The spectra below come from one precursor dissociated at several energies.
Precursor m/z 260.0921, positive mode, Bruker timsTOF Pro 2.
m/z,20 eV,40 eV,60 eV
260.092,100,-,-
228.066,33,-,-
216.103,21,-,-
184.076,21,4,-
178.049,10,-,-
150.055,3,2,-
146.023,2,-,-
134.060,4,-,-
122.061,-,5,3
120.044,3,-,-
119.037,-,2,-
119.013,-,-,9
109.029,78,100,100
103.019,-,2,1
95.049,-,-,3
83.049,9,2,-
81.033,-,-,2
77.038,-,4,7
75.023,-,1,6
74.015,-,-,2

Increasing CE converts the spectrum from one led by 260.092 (C14H14NO4+) to one led by 109.029 (C6H5O2+).
{"adduct": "[M+H]+", "fragments": "228.066 C13H10NO3+; 216.103 C13H14NO2+; 184.076 C12H10NO+; 109.029 C6H5O2+", "formula": "C14H13NO4", "smiles": "COC(=O)c1ccc(NC(=O)c2ccc(C)o2)cc1"}
